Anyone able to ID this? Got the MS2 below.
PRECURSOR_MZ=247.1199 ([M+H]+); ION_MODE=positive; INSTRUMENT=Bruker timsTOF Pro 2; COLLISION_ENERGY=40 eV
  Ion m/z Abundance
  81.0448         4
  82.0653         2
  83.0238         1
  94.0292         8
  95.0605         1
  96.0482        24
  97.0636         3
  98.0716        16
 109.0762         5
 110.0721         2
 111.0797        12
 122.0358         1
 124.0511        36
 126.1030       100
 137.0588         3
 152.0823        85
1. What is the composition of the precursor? C12H15N4O2+
2. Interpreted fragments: 152.0823 C7H10N3O+; 126.1030 C6H12N3+; 124.0511 C5H6N3O+; 98.0716 C4H8N3+; 94.0292 C5H4NO+
3. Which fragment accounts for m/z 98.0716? C4H8N3+
4. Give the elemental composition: C12H14N4O2
5. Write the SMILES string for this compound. n1c(CC)cc(NC(=O)c2ncccc2O)n1C
